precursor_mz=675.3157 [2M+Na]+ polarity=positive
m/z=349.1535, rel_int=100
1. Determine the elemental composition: C19H22N2O3
2. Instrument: Bruker timsTOF Pro 2
3. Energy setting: 60 eV
4. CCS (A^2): 258.7
